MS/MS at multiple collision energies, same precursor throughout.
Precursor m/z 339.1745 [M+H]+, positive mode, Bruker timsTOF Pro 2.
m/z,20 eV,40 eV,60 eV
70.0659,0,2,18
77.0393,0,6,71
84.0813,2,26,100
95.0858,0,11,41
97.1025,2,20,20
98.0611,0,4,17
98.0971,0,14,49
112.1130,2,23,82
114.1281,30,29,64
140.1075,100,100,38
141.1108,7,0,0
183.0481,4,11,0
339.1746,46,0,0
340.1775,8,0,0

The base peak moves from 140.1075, C8H14NO+, at the lowest energy to 84.0813, C5H10N+, at the highest.
Question: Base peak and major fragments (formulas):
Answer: 183.0481 C9H11O2S+; 140.1075 C8H14NO+; 114.1281 C7H16N+; 112.1130 C7H14N+; 98.0971 C6H12N+; 98.0611 C5H8NO+; 97.1025 C7H13+; 95.0858 C7H11+
Question: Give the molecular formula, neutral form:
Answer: C17H26N2O3S
Question: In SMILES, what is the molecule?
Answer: CCC1CCCN(C(=O)NCCCS(=O)(=O)c2ccccc2)C1
